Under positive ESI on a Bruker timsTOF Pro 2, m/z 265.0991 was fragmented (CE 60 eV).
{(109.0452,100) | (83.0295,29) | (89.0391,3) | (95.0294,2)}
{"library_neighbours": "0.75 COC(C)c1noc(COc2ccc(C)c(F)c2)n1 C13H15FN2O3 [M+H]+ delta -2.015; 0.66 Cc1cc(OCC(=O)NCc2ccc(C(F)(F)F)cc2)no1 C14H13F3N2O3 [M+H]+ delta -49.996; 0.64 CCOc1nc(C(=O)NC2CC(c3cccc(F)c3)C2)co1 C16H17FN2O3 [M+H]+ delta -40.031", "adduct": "[M+H]+", "formula": "C13H13FN2O3", "smiles": "Cc1cc(OCC(=O)NCc2ccccc2F)no1", "name": "N-[(2-fluorophenyl)methyl]-2-[(5-methyl-1,2-oxazol-3-yl)oxy]acetamide"}
